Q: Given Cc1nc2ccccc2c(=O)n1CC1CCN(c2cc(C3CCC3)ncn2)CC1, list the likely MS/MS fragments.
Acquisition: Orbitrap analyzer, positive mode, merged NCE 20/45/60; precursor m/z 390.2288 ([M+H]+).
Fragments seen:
```
390.2283   100% C23H28N5O+
202.1337   88% C12H16N3+
230.1651   45% C14H20N3+
134.0709   16% C7H8N3+
362.1975   13% C21H24N5O+
148.0866   4% C8H10N3+
161.0709   3% C9H9N2O+
174.1025   2% C10H12N3+
```
